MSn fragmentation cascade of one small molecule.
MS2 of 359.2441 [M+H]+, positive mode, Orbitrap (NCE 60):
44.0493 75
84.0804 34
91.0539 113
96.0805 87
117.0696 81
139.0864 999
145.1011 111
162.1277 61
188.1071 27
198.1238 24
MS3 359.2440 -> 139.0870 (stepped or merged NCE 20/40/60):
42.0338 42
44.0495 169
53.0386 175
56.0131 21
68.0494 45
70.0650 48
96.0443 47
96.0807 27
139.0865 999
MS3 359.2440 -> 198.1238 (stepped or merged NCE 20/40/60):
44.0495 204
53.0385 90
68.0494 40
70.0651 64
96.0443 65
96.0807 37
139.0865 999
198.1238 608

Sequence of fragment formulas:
C20H31N4O2+ -(C13H20N2O)-> C7H11N2O+
C20H31N4O2+ -(C11H15N)-> C9H16N3O2+
Which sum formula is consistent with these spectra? C20H30N4O2
Enter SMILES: CNC(=O)CN1CCC(NC(=O)N2CCC(c3ccccc3)CC2)CC1
